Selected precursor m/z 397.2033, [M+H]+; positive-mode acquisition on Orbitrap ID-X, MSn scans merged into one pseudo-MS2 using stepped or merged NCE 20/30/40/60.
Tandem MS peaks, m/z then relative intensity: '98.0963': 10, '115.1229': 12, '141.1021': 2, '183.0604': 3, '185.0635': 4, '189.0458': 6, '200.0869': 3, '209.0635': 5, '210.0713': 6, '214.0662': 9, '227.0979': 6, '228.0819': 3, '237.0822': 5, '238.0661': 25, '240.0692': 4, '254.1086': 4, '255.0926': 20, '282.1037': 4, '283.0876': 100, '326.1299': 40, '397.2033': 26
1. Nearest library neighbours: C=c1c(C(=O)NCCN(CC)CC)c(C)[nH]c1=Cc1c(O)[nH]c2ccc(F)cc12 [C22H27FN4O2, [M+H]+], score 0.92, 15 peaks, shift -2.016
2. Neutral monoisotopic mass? 396.1962
3. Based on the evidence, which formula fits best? C22H25FN4O2
4. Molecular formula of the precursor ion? C22H26FN4O2+
5. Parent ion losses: C4H9N (pyrrolidine) to 326.1299
6. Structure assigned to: Toceranib
7. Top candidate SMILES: Cc1[nH]c(C=C2C(=O)Nc3ccc(F)cc32)c(C)c1C(=O)NCCN1CCCC1
